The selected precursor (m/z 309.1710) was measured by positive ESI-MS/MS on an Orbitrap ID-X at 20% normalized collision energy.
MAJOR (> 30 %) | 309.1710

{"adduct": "[M+H]+", "candidate_formulas": "C18H20N4O (0.0 ppm), C18H28S2 (+1.6 ppm), C17H24O5 (+4.4 ppm); 11 CHNOPSFCl formulas within 5 ppm", "formula": "C18H20N4O", "precursor_ion": "C18H21N4O+"}
